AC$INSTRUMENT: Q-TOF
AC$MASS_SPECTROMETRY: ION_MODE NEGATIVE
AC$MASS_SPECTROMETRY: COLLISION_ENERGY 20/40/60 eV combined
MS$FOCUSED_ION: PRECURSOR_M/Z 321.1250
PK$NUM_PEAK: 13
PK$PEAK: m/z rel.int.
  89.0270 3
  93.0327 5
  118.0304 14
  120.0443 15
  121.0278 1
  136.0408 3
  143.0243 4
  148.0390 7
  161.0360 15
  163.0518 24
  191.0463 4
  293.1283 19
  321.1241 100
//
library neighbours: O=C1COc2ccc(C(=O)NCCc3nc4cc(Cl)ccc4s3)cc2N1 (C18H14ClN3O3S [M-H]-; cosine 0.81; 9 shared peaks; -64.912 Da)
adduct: [M-H]-
neutral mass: 322.1317
formula: C19H18N2O3
fragments: 293.1283 C18H17N2O2-, 163.0518 C8H7N2O2-, 161.0360 C8H5N2O2-, 120.0443 C7H6NO-, 118.0304 C7H4NO-
groups: amide, lactam, benzene ring
smiles: CC1(NC(=O)c2ccc3c(c2)NC(=O)CO3)Cc2ccccc2C1
